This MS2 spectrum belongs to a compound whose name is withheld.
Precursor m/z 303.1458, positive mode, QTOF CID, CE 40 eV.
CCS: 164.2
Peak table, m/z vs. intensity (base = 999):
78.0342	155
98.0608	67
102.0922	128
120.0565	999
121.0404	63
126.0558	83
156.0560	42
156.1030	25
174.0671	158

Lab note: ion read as [M+H]+, so M = 303.1458 - 1.0073 = 302.1385 Da.
Note: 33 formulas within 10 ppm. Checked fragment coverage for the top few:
C12H19FN4O4 -1.7 ppm, 98%
C15H18N4O3 +2.1 ppm, 100%
C13H23N2O4P -3.4 ppm, 100%
Tied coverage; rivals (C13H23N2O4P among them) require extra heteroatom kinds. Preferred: C15H18N4O3, +2.1 ppm, RDBE 9.
Interpretation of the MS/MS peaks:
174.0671 C9H8N3O+, loss of C6H11NO2
156.0560 C9H6N3+, loss of C6H13NO3
126.0558 C6H8NO2+, loss of C9H11N3O
120.0565 C6H6N3+, loss of C9H13NO3
102.0922 C5H12NO+, loss of C10H7N3O2
98.0608 C5H8NO+, loss of C10H11N3O2
78.0342 C5H4N+, loss of C10H15N3O3
Suggested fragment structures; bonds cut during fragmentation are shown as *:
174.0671 *CCc1nc(-c2ccccn2)no1
126.0558 *C(=O)N1CCOCC1C
102.0922 *N1CCOCC1C
98.0608 *N1CCOCC1C
Output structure CC1COCCN1C(=O)CCc1nc(-c2ccccn2)no1, formula C15H18N4O3.
